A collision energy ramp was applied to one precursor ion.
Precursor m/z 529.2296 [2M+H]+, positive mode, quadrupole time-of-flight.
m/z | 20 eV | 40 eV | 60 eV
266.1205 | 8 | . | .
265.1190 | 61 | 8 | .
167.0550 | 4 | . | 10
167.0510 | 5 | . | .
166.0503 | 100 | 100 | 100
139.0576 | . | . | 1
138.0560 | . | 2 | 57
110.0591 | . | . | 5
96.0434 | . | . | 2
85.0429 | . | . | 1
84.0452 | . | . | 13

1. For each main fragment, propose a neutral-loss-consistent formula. 265.1190 C13H17N2O4+; 166.0503 C8H8NO3+; 138.0560 C7H8NO2+; 84.0452 C4H6NO+
2. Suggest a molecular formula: C13H16N2O4
3. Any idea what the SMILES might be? Cc1cc(O)cc(=O)n1CC(=O)NC1C2COCC21
4. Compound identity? 2-(4-hydroxy-6-methyl-2-oxo-1,2-dihydropyridin-1-yl)-N-[(1R,5S,6R)-3-oxabicyclo[3.1.0]hexan-6-yl]acetamide
